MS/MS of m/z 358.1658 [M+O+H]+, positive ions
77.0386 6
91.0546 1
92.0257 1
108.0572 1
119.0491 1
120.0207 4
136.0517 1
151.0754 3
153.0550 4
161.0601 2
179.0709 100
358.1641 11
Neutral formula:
C20H23NO4
Annotated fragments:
179.0709 C10H11O3+, 153.0550 C8H9O3+, 151.0754 C9H11O2+, 120.0207 C7H4O2+, 77.0386 C6H5+
2D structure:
COc1cc(CN2CCc3ccccc3C2CO)cc2c1OCCO2
Proper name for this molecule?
{2-[(8-methoxy-2,3-dihydro-1,4-benzodioxin-6-yl)methyl]-1,2,3,4-tetrahydroisoquinolin-1-yl}methanol
Instrument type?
Bruker timsTOF Pro 2
Energy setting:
20/40/60 eV combined
CCS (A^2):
183.2
